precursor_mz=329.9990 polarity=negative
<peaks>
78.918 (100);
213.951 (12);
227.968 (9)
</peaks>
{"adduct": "[M-H]-", "formula": "C12H14BrNO5", "fragments": "227.968 C8H7BrNO2-, 213.951 C7H5BrNO2-, 78.918 Br-", "rdbe": "6", "smiles": "COc1cc(Br)ccc1C(=O)NCC(OC)C(=O)O", "instrument": "Bruker timsTOF Pro 2", "collision_energy": "40 eV", "ccs": "167.8"}
